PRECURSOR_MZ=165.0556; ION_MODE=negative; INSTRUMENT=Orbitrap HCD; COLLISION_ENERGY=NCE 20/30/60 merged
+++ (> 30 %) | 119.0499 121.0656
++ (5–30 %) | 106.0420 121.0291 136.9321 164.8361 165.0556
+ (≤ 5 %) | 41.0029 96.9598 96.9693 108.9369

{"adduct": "[M-H]-", "neutral_mass": "166.0630", "neutral_losses": "CO2 (carbon dioxide) to 121.0656; CH2O2 (formic acid (or H2O + CO)) to 119.0499", "formula": "C9H10O3", "class": "Phenylpropanoids and polyketides > Phenylpropanoic acids", "smiles": "O=C(O)CCc1cccc(O)c1", "name": "3-(3-hydroxyphenyl)propanoic acid"}
